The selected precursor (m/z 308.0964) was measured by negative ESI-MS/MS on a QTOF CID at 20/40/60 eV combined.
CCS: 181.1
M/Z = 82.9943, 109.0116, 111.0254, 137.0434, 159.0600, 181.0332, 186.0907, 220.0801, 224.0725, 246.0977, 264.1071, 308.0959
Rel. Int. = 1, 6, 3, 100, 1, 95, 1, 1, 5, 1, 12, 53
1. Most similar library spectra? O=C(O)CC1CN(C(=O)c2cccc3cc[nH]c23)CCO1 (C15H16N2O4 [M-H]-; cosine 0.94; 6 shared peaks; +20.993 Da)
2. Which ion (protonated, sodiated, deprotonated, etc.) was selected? [M-H]-
3. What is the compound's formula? C15H19NO4S
4. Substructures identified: carboxylic acid; amide; morpholine; thiophene
5. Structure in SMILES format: O=C(O)CC1CN(C(=O)c2csc3c2CCCC3)CCO1
